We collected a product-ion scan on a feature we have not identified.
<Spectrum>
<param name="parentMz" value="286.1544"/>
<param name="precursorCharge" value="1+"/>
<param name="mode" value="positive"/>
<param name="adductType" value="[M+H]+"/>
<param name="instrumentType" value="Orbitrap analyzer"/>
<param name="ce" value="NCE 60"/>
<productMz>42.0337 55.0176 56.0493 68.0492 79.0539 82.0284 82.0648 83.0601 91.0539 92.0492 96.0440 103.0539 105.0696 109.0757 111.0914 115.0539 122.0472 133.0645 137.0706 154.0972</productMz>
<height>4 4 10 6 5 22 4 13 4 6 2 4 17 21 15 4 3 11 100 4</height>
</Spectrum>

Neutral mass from [M+H]+: 286.1544 - 1.0073 = 285.1471 Da.
Filtering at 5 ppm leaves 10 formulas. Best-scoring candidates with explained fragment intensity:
C11H20ClN7 +0.9 ppm, 46%
C16H19N3O2 -2.1 ppm, 100%
C9H16FN9O +3.3 ppm, 100%
C9H19N9S -4.5 ppm, 43%
Fragment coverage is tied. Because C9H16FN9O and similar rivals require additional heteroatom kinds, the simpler C16H19N3O2 is chosen (-2.1 ppm; RDBE 9).
My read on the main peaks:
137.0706 C7H9N2O+, loss of C9H11NO
111.0914 C6H11N2+, loss of C10H9NO2
109.0757 C6H9N2+, loss of C10H11NO2
105.0696 C8H9+, loss of C8H11N3O2
82.0284 C4H4NO+, loss of C12H16N2O
Substructures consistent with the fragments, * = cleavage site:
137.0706 *C(=O)c1cn(C)nc1CC
111.0914 *c1cn(C)nc1CC
109.0757 *c1cn(C)nc1CC
Taken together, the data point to CCc1nn(C)cc1C(=O)NC1c2ccccc2CC1O (C16H19N3O2).
